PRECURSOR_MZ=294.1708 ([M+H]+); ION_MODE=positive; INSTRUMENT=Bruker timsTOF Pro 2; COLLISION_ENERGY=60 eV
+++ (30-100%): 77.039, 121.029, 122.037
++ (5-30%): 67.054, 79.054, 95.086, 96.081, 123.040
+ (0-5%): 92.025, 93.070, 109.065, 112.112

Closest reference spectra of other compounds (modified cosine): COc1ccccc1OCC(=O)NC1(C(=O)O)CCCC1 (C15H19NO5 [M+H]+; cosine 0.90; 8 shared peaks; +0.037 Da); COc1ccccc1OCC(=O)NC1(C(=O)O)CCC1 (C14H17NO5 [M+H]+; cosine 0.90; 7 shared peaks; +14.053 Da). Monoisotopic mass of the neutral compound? 293.1627. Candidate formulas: C17H19N5 (-1.8 ppm), C16H23NO4 (+2.8 ppm), C14H20FN5O (-5.7 ppm), C9H20FN7O3 (+8.0 ppm); 15 CHNOPSFCl formulas within 10 ppm. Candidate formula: C16H23NO4. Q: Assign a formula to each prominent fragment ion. 122.037 C7H6O2+, 121.029 C7H5O2+, 95.086 C7H11+, 77.039 C6H5+, 67.054 C5H7+. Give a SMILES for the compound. COc1ccccc1OCC(=O)NC1CCCC1(C)CO.
